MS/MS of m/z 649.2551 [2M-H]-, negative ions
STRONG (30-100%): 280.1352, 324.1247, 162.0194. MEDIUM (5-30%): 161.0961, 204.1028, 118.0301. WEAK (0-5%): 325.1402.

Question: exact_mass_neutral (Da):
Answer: 325.1314
Question: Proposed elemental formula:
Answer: C19H19NO4
Question: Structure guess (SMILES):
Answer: O=C(O)c1cccc(NC(=O)C2(c3ccccc3)CCOCC2)c1
Question: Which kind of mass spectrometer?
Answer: Bruker timsTOF Pro 2
Question: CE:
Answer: 60 eV
Question: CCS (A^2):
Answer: 255.1
